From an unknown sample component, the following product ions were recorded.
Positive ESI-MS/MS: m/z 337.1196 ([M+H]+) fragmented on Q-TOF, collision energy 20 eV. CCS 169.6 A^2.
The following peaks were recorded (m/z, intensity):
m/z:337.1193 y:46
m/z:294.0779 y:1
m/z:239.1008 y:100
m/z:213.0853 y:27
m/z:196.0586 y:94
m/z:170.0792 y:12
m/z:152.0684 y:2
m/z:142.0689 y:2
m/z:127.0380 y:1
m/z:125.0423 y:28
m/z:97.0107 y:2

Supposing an [M+H]+ ion, M works out to 337.1196 - 1.0073 = 336.1123 Da.
Taking C14H19F3N2O2S from the 80 candidates at 10 ppm (+1.2 ppm error, RDBE 5).
Annotated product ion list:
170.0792 C6H11F3NO+, loss of C8H9NOS
125.0423 C7H9S+, loss of C7H11F3N2O2
The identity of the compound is CC(Cc1cccs1)NC(=O)N1CCC(O)(C(F)(F)F)CC1, formula C14H19F3N2O2S.
